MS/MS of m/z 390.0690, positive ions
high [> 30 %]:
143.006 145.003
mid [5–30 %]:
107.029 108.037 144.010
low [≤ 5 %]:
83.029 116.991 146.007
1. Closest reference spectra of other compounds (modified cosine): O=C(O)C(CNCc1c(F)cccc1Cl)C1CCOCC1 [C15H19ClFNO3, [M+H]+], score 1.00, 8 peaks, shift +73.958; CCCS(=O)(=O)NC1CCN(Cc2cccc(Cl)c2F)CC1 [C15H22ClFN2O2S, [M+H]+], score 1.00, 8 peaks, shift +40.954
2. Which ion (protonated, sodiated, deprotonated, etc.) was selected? [M+H]+
3. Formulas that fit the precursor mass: C15H17ClFN3O4S (+1.3 ppm), C14H19Cl2F2NO5 (+2.3 ppm), C23H16ClNOS (-6.1 ppm); 187 CHNOPSFCl formulas within 10 ppm
4. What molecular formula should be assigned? C15H17ClFN3O4S
5. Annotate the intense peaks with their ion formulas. 143.006 C7H5ClF+; 108.037 C7H5F+; 107.029 C7H4F+
6. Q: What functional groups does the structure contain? sulfonamide, benzene ring, aryl fluoride, aryl chloride
7. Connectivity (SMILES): Cc1noc(C2CCC(CNS(=O)(=O)Cc3cc(Cl)ccc3F)O2)n1
8. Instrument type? Bruker timsTOF Pro 2
9. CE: 60 eV
10. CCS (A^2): 180.2
